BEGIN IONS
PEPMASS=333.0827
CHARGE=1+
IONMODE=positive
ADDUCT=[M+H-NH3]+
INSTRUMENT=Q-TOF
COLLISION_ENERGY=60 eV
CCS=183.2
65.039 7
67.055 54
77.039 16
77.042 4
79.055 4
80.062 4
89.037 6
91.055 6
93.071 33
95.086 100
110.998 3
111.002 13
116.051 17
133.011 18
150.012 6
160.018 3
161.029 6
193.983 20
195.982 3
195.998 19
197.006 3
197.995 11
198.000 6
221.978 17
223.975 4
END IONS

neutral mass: 349.1016
precursor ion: C17H18ClN2OS+
fragments: 195.998 C9H7ClNS+; 193.983 C9H5ClNS+; 95.086 C7H11+; 93.071 C7H9+; 67.055 C5H7+
diagnostic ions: 77.039 = phenyl
formula: C17H20ClN3OS
rdbe: 9
groups: amide; primary amine; benzene ring; aryl chloride
smiles: CC1(N)CCC(NC(=O)c2cc(-c3ccc(Cl)cc3)ns2)CC1
